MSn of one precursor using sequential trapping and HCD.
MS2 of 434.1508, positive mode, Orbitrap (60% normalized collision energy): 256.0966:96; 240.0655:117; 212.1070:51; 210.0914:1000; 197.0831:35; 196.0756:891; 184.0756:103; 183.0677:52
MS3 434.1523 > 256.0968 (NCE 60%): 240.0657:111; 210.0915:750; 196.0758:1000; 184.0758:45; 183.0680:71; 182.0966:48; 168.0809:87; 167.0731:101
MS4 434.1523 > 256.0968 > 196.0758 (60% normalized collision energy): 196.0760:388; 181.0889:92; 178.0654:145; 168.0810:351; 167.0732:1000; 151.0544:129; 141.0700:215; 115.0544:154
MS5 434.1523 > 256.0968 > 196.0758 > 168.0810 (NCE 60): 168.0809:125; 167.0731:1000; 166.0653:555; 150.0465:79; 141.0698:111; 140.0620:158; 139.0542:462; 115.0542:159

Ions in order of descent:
C26H25ClNO3+ -(C11H11Cl)-> C15H14NO3+ -(C2H4O2)-> C13H10NO+ -(CO)-> C12H10N+
1. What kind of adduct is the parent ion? [M+H]+
2. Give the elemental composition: C26H24ClNO3
3. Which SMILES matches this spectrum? CC(Oc1ccc2ncc(C=CC(=O)O)c(C3CC3)c2c1)c1c(Cl)cccc1C1CC1
